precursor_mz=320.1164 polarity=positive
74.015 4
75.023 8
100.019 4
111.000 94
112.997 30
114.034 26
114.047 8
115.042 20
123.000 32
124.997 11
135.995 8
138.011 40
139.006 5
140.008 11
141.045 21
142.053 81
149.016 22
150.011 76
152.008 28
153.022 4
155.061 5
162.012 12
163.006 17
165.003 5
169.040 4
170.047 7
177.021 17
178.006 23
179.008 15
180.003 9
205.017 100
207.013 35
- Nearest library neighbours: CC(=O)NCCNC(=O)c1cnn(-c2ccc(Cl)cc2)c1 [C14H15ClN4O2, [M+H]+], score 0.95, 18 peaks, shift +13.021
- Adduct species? [M+H]+
- Which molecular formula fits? C16H18ClN3O2
- Annotate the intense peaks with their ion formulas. 205.017 C10H6ClN2O+; 142.053 C9H6N2+; 111.000 C6H4Cl+
- Seeing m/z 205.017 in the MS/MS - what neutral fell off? C6H13NO
- Rings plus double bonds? 9
- Anyone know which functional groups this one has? amide, benzene ring, morpholine, pyrazole, aryl chloride
- Assigned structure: CC1(C)CN(C(=O)c2cnn(-c3cccc(Cl)c3)c2)CCO1
- Which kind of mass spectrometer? Bruker timsTOF Pro 2
- Which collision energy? 60 eV
- CCS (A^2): 178.7
